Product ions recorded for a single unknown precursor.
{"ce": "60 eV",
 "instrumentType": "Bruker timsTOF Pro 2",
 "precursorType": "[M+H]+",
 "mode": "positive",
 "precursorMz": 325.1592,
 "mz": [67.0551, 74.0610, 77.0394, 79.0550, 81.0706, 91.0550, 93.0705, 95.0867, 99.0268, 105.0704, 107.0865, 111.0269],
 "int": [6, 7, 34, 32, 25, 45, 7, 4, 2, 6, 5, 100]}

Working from [M+H]+: M = 325.1592 - 1.0073 = 324.1519 Da.
How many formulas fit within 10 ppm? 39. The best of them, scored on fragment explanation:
C11H19F3N6O2 -0.7 ppm, 100%
C12H23F2N4O2P -2.3 ppm, 100%
C16H24N2O3S +3.6 ppm, 100%
C10H25N6O2PS +6.8 ppm, 100%
Fragment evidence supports C16H24N2O3S and C11H19F3N6O2 equally; accepted formula C16H24N2O3S at +3.6 ppm with RDBE 6.
Proposed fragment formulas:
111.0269 C6H7S+, loss of C10H18N2O3
93.0705 C7H9+, loss of C9H16N2O3S
91.0550 C7H7+, loss of C9H18N2O3S
81.0706 C6H9+, loss of C10H16N2O3S
79.0550 C6H7+, loss of C10H18N2O3S
77.0394 C6H5+, loss of C10H20N2O3S
74.0610 C3H8NO+, loss of C13H17NO2S
Substructure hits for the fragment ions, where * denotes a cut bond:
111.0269 *CCc1ccsc1
74.0610 *CCNC(*)=O
So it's O=C(NCCc1ccsc1)NC1CCOC2(CCOCC2)C1, which fits C16H24N2O3S.
